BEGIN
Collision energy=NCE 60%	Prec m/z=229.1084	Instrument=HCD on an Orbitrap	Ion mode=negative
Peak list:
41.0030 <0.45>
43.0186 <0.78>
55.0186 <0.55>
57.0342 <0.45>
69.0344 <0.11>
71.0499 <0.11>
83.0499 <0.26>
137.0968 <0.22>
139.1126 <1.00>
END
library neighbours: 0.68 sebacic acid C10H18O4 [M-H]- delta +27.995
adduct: [M-H]-
neutral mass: 230.1154
candidate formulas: C7H14F4N4 (+0.9 ppm), C11H18O5 (+1.1 ppm), C12H22S2 (-2.7 ppm), C12H14N4O (-4.7 ppm)
formula: C11H18O5
class: Organic acids and derivatives > Hydroxy acids and derivatives > Medium-chain hydroxy acids and derivatives
smiles: C=C(C(=O)O)C(CCCCCCO)C(=O)O
name: 2-(6-hydroxyhexyl)-3-methylidenebutanedioic acid
